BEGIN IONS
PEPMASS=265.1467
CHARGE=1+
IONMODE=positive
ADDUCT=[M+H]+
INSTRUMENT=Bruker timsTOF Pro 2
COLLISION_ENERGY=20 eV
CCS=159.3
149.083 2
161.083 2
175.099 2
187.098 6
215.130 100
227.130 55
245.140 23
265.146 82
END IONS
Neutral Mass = 264.1386
Precursor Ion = C13H18FN4O+
Neutral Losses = FH (hydrogen fluoride) to 245.140
Formula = C13H17FN4O
Rdbe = 7
Smiles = Cc1nnc(N2CCCC(F)(CO)C2)c(C#N)c1C
Name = 3-[3-fluoro-3-(hydroxymethyl)piperidin-1-yl]-5,6-dimethylpyridazine-4-carbonitrile
